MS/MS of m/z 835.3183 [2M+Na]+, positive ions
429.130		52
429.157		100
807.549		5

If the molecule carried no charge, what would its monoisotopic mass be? 406.1641. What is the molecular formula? C22H22N4O4. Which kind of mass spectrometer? Bruker timsTOF Pro 2. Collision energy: 20 eV. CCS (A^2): 282.2.
